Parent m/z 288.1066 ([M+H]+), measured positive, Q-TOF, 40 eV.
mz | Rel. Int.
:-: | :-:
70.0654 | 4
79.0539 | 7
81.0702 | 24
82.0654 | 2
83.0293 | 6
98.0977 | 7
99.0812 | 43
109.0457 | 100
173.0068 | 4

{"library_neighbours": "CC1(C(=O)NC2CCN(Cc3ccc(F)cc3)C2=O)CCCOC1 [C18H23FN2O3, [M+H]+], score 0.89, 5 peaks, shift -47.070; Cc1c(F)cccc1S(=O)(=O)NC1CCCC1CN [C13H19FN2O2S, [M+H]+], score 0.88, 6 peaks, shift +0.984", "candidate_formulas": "C13H18FNO3S (+0.6 ppm), C8H14ClN9O (-5.8 ppm), C10H17ClF3N3O (-6.6 ppm), C13H13N5O3 (-8.8 ppm), C10H20Cl2FN3O (+9.0 ppm); 31 CHNOPSFCl formulas within 10 ppm", "formula": "C13H18FNO3S", "fragments": "173.0068 C7H6FO2S+; 109.0457 C7H6F+; 99.0812 C6H11O+; 98.0977 C6H12N+; 81.0702 C6H9+; 79.0539 C6H7+; 70.0654 C4H8N+", "diagnostic_ions": "109.0457 = fluorobenzyl", "rdbe": "5", "smiles": "Cc1cc(F)ccc1S(=O)(=O)NC(C)C1CCCO1", "name": "4-fluoro-2-methyl-N-[1-(oxolan-2-yl)ethyl]benzene-1-sulfonamide"}
